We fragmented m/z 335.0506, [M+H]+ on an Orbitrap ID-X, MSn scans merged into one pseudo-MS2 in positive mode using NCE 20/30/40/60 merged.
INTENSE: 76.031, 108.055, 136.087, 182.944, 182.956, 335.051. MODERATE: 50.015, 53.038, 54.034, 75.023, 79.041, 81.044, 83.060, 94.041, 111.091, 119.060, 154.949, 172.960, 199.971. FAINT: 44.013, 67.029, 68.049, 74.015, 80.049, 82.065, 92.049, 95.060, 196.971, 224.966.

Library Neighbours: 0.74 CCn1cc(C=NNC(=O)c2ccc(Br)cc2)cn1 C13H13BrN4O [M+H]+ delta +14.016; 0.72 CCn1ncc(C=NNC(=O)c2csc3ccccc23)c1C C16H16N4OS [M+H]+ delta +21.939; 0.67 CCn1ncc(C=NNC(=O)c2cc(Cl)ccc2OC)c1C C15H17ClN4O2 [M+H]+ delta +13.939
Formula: C14H15BrN4O
Fragments: 182.944 C7H4BrO+, 136.087 C7H10N3+, 108.055 C5H6N3+
Smiles: CCn1ncc(C=NNC(=O)c2cccc(Br)c2)c1C
